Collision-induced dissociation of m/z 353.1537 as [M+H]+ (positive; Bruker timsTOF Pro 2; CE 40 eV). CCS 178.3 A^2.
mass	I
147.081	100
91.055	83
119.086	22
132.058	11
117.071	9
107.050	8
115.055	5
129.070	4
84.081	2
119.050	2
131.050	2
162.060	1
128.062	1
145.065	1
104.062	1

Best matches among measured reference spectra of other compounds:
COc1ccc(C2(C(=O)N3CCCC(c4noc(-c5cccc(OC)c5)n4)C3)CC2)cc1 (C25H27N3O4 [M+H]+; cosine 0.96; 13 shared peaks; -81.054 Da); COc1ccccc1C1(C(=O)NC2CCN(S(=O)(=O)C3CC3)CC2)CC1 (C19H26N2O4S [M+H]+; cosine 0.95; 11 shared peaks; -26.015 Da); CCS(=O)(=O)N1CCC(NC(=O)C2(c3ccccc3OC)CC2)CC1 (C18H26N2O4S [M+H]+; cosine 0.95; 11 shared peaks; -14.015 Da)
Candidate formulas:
C18H20N6S (-1.7 ppm), C17H24N2O4S (+2.1 ppm), C20H21ClN4 (+2.7 ppm), C15H21FN6OS (-4.9 ppm), C14H20N6O5 (-8.8 ppm); 69 CHNOPSFCl formulas within 10 ppm
Molecular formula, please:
C17H24N2O4S
Top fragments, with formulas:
147.081 C10H11O+; 119.086 C9H11+; 91.055 C7H7+
Number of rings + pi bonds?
7
Output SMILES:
COc1ccccc1C1(C(=O)NC2CCN(S(C)(=O)=O)CC2)CC1
Substance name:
N-(1-methanesulfonylpiperidin-4-yl)-1-(2-methoxyphenyl)cyclopropane-1-carboxamide
